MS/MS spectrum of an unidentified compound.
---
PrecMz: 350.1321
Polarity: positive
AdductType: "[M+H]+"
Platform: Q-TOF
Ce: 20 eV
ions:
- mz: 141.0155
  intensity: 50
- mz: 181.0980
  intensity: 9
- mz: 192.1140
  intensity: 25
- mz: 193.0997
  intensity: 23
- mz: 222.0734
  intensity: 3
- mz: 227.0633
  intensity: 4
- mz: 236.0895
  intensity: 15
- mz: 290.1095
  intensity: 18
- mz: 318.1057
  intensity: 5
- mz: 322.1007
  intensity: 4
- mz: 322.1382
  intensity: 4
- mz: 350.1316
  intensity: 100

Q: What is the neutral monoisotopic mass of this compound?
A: 349.1238
Q: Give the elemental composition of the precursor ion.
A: C17H18F2N3O3+
Q: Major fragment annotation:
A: 322.1007 C15H14F2N3O3+; 318.1057 C16H14F2N3O2+; 290.1095 C15H14F2N3O+; 236.0895 C13H12F2NO+; 141.0155 C7H3F2O+
Q: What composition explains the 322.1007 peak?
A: C15H14F2N3O3+
Q: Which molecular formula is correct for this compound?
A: C17H17F2N3O3
Q: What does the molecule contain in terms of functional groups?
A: amide, methoxy, benzene ring, pyrrolidine, aryl fluoride
Q: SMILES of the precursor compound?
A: Fc1ccc(C(=O)N2CCC3CCC32c2nnc(COC)o2)c(F)c1
Q: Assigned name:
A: rac-(1R,5R)-2-(2,4-difluorobenzoyl)-1-[5-(methoxymethyl)-1,3,4-oxadiazol-2-yl]-2-azabicyclo[3.2.0]heptane
